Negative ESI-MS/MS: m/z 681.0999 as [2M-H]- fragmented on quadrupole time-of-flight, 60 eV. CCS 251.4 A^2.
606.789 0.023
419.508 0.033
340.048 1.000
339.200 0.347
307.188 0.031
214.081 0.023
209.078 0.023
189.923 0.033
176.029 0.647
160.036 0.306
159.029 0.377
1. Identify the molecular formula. C12H14F3NO5S
2. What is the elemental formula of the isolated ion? C24H27F6N2O10S2-
3. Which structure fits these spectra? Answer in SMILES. COC(C)CS(=O)(=O)Nc1cc(C(=O)O)cc(C(F)(F)F)c1
4. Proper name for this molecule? 3-(2-methoxypropanesulfonamido)-5-(trifluoromethyl)benzoic acid
